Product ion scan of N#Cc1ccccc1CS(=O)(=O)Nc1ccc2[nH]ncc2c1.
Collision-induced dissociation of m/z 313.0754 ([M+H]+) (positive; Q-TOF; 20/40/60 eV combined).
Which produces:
(133.0638 100),(132.0560 60) <C7H6N3+>,(106.0526 58),(105.0450 48),(313.0757 30) <C15H13N4O2S+>,(79.0415 20),(116.0498 19) <C8H6N+>,(249.1137 18),(232.0885 4),(89.0383 3) <C7H5+>,(78.0337 3)
CCS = 173.7
